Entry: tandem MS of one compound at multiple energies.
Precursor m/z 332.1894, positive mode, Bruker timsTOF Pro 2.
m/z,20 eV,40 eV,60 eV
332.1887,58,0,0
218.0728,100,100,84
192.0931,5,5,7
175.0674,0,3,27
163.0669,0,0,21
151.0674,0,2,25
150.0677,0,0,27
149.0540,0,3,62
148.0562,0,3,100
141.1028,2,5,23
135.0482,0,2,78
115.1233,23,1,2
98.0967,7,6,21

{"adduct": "[M+H]+", "fragments": "218.0728 C11H9FN3O+, 175.0674 C10H8FN2+, 163.0669 C9H8FN2+, 150.0677 C7H8N3O+, 141.1028 C7H13N2O+, 115.1233 C6H15N2+, 98.0967 C6H12N+", "formula": "C17H22FN5O", "smiles": "Fc1cccc(-n2nc(NC(=O)NC3CCN(C)CC3)cc2C)c1"}
